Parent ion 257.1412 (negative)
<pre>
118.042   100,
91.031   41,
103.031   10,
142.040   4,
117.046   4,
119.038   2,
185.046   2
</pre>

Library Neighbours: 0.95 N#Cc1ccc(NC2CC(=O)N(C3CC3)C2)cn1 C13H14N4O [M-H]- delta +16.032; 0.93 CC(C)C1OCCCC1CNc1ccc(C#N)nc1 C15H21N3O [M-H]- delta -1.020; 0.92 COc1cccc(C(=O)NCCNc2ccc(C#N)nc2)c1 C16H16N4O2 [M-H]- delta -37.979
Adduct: [M-H]-
Formula: C14H18N4O
Fragments: 142.040 C8H4N3-; 118.042 C6H4N3-; 117.046 C7H5N2-; 103.031 C6H3N2-; 91.031 C5H3N2-
Smiles: c1(C#N)ccc(NC2CC(=O)N(C(C)(C)C)C2)cn1
Instrument: Bruker timsTOF Pro 2
Collision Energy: 60 eV
Ccs: 166.0
